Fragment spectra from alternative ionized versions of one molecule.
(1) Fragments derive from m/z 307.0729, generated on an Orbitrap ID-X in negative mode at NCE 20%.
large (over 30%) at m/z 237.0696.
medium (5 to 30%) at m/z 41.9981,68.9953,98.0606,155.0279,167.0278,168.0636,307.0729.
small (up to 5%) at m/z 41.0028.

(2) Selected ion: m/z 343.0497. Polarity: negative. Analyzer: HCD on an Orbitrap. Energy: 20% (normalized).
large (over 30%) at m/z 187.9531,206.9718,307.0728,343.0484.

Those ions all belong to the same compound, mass 308.0802 from 307.0729 as [M-H]-; 308.0803 from 343.0497 as [M+Cl]-.
Q: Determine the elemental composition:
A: C12H15F3N2O2S
Q: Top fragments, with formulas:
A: from the [M-H]- precursor, 237.0696 C11H13N2O2S-, 167.0278 C7H7N2OS-, 155.0279 C6H7N2OS-, 98.0606 C5H8NO-, 41.9981 CNO-
Q: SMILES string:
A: Cc1cscc1NC(=O)N1CCC(O)(C(F)(F)F)CC1
